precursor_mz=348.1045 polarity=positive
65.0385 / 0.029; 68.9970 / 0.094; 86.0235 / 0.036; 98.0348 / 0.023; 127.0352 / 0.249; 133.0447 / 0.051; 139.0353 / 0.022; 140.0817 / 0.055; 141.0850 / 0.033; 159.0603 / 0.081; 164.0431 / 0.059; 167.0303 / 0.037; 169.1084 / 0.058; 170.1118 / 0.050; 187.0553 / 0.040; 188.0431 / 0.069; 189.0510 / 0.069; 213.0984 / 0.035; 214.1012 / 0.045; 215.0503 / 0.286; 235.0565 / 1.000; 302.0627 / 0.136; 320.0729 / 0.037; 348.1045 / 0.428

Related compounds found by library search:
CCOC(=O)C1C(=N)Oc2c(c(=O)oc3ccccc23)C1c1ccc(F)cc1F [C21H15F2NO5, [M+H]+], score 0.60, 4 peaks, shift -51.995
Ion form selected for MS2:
[M+H]+
Candidate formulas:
C18H15F2NO4 (+0.9 ppm), C11H22ClNO9 (-3.1 ppm), C15H22ClNO4S (+4.1 ppm); 41 CHNOPSFCl formulas within 5 ppm
Chemical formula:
C18H15F2NO4
Chemical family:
Phenylpropanoids and polyketides / Neoflavonoids
Structure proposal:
CCOC(=O)C1=C(N)Oc2cc(O)ccc2C1c1ccc(F)cc1F
MS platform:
Orbitrap ID-X, MSn scans merged into one pseudo-MS2
Which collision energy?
NCE 20/30/40/60 merged
